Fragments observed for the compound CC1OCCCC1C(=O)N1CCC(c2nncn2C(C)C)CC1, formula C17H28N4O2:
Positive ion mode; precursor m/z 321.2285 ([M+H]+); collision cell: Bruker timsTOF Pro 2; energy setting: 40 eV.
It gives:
major (above 30% of base peak): m/z 153.1140 [C7H13N4+]; 195.1610 [C10H19N4+]
moderate (5-30%): m/z 179.0936 [C8H11N4O+]; 151.0983 [C7H11N4+]; 136.0878 [C7H10N3+]; 99.0807 [C6H11O+]; 221.1404 [C11H17N4O+]
minor (below 5%): m/z 277.2036 [C15H25N4O+]; 303.2177 [C17H27N4O+]; 192.1392 [C12H18NO+]; 81.0701 [C6H9+]; 82.0650 [C5H8N+]
